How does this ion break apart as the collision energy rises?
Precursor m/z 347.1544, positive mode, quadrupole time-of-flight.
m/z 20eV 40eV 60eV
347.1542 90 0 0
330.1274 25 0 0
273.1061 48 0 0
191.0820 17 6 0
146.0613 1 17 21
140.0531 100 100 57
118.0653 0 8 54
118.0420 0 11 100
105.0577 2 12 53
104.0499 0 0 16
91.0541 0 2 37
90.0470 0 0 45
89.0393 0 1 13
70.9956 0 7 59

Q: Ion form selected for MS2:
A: [M+H]+
Q: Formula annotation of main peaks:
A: 330.1274 C17H20N3O2S+; 273.1061 C15H17N2OS+; 191.0820 C10H11N2O2+; 146.0613 C9H8NO+; 140.0531 C7H10NS+; 118.0653 C8H8N+; 105.0577 C7H7N+; 104.0499 C7H6N+
Q: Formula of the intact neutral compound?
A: C17H22N4O2S
Q: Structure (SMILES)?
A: C(C)(C)c1nc(CNCc2ccc(C(=O)NCC(N)=O)cc2)cs1
